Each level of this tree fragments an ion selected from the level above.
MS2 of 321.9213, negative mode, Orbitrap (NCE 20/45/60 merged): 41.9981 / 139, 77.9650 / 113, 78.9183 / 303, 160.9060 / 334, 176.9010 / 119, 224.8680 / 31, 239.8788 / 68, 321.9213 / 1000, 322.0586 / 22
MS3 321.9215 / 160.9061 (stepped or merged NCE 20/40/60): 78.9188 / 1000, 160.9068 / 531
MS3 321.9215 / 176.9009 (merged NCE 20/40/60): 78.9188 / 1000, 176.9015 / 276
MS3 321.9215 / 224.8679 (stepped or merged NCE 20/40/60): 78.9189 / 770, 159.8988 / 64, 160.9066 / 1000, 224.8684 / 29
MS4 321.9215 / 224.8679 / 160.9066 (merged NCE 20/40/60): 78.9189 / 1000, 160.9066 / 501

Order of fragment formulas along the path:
C9H9BrNO3S2-, minus C5H7NO3S gives C4H2BrS-
C9H9BrNO3S2-, minus C5H7NO gives C4H2BrO2S2-, minus O2S gives C4H2BrS-
What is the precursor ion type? [M-H]-. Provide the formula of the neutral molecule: C9H10BrNO3S2. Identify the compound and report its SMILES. CC1(C(=O)NS(=O)(=O)c2cc(Br)cs2)CC1.
